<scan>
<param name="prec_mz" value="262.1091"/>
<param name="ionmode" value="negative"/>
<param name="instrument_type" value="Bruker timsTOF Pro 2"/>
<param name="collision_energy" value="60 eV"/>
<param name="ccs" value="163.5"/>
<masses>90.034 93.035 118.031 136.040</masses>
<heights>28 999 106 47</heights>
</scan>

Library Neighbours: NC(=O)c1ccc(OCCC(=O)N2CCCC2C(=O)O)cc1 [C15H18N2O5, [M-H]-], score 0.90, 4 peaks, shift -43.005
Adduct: [M-H]-
Neutral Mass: 263.1158
Candidate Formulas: C7H14F5N5 (-2.1 ppm), C14H17NO4 (+2.4 ppm), C12H22FNS2 (-5.3 ppm), C9H17F4NO3 (+7.3 ppm), C15H18FNS (+7.5 ppm); 15 CHNOPSFCl formulas within 10 ppm
Formula: C14H17NO4
Fragments: 136.040 C7H6NO2-; 118.031 C7H4NO-; 93.035 C6H5O-
Smiles: O=C(O)CCNC(=O)c1ccccc1OCC1CC1
